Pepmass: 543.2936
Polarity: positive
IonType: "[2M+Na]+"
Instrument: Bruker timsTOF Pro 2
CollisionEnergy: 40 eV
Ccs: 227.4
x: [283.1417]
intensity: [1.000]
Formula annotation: C15H20N2O2
Major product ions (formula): 283.1417 C15H20N2NaO2+
